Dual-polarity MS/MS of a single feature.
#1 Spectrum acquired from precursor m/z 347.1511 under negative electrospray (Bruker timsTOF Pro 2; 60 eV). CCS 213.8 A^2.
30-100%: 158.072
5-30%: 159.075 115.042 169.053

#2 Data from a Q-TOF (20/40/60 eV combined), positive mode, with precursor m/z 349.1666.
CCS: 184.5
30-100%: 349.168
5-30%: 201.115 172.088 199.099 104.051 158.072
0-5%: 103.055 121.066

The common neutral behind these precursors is 348.1584 from 347.1511 as [M-H]-; 348.1593 from 349.1666 as [M+H]+.
FORMULA	C20H20N4O2
FRAGMENTS	from the [M+H]+ precursor, 201.115 C11H13N4+; 199.099 C11H11N4+; 172.088 C10H10N3+; 158.072 C9H8N3+; 104.051 C7H6N+
SMILES	Cc1ccccc1C(C(=O)O)N1CCn2c(nnc2-c2ccccc2)C1
